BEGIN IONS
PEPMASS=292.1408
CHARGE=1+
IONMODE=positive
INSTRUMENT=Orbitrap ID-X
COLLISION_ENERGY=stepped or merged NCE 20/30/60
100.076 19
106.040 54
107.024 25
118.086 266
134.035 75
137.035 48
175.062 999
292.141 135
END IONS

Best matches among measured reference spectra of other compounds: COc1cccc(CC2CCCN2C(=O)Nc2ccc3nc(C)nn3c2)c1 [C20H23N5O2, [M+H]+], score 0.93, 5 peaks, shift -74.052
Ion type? [M+H]+
Which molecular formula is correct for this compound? C13H17N5O3
Precursor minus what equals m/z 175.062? C5H11NO2
Substructure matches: alcohol, urea, pyridine, pyrrolidine
Give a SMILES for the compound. Cc1nc2ccc(NC(=O)N3CC(O)CC3CO)cn2n1
